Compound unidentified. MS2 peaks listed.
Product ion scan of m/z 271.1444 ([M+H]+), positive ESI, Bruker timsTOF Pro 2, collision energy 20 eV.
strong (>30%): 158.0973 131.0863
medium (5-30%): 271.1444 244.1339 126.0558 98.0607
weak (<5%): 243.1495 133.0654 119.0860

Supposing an [M+H]+ ion, M works out to 271.1444 - 1.0073 = 270.1371 Da.
Exam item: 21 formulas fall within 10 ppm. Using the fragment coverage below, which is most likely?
C7H20FN6O2P +0.7 ppm, 89%
C16H18N2O2 +1.1 ppm, 100%
C9H15FN8O +6.8 ppm, 89%
C9H23N2O5P +9.9 ppm, 71%
Unlike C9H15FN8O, C16H18N2O2 can explain m/z 126.0558, namely as C6H8NO2+.
The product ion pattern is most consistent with C16H18N2O2 (mass error +1.1 ppm, RDBE 9).
MS2 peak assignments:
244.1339 C15H18NO2+, loss of hydrogen cyanide (CHN)
158.0973 C11H12N+, loss of C5H7NO2
131.0863 C10H11+, loss of C6H8N2O2
126.0558 C6H8NO2+, loss of C10H11N
98.0607 C5H8NO+, loss of C11H11NO
Which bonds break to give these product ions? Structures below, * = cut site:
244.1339 *C(C)(C)c1ccccc1CN1C(=O)CC(C)C1=O
158.0973 *Cc1ccccc1C(C)(C)C#N
131.0863 *Cc1ccccc1C(*)(C)C
126.0558 *CN1C(=O)CC(C)C1=O
Annotated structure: 2-methyl-2-{2-[(3-methyl-2,5-dioxopyrrolidin-1-yl)methyl]phenyl}propanenitrile (C16H18N2O2), CC1CC(=O)N(Cc2ccccc2C(C)(C)C#N)C1=O
A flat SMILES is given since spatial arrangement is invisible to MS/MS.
